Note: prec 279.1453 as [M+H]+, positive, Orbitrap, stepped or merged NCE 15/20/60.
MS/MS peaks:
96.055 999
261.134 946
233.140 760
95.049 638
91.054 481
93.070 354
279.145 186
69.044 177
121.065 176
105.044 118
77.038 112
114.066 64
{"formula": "C13H18N4O3", "smiles": "Cn1ncc(CNC(=O)C2(C(=O)O)CC3(CCC3)C2)n1"}
